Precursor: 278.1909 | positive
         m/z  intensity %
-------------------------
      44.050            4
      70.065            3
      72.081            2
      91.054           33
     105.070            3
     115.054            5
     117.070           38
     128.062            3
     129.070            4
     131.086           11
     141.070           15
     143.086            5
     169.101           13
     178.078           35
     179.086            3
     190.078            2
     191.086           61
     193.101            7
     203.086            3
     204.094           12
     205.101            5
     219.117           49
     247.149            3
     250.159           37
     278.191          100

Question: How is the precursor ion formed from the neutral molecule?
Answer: [M+H]+
Question: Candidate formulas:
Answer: C17H24FNO (-2.1 ppm), C20H23N (+2.1 ppm), C10H21F2N7 (+3.5 ppm), C12H27N3O2S (+4.4 ppm)
Question: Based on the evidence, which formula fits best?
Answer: C20H23N
Question: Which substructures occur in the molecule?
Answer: secondary amine, benzene ring
Question: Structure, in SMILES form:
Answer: CNCCCC12CCC(c3ccccc31)c1ccccc12
Question: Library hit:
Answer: maprotiline
Question: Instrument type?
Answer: Orbitrap ID-X
Question: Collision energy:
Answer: merged NCE 20/45/60
